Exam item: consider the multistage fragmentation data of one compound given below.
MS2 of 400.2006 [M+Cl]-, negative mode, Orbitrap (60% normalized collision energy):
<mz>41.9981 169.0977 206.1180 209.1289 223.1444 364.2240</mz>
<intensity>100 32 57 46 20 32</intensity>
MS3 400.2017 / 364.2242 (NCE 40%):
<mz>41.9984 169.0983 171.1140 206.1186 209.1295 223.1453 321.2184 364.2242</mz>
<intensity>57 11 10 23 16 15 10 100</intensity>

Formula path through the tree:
C19H31ClN3O4-, minus ClH gives C19H30N3O4-
1. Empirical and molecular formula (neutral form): C19H31N3O4
2. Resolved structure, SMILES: CC1CC(C)(C)CC2(C1)NC(=O)N(CC(=O)NC(C)(CO)C1CC1)C2=O
